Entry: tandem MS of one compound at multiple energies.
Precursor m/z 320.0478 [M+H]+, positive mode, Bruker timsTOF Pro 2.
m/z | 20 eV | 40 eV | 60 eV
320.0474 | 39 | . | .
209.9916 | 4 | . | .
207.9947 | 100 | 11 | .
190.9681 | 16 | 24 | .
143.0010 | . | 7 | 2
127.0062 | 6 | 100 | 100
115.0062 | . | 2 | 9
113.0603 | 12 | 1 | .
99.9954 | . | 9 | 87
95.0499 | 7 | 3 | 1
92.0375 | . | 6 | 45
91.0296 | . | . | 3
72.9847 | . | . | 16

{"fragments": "207.9947 C5H7ClN3O2S+; 190.9681 C5H4ClN2O2S+; 113.0603 C6H9O2+; 92.0375 C5H4N2+", "formula": "C11H14ClN3O4S", "smiles": "CC(NS(=O)(=O)c1cc(Cl)cnc1N)(C(=O)O)C1CC1"}
